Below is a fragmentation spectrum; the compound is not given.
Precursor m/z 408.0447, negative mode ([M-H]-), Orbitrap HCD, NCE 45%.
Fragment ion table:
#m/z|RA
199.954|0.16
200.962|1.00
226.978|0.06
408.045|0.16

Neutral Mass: 409.0515
Precursor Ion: C19H17Cl3N3O-
Formula: C19H18Cl3N3O
Rdbe: 11
Groups: tertiary amine; benzene ring; piperidine; imidazole; aryl chloride
Smiles: O=c1[nH]c2cc(Cl)c(Cl)cc2n1C1CCN(Cc2ccc(Cl)cc2)CC1
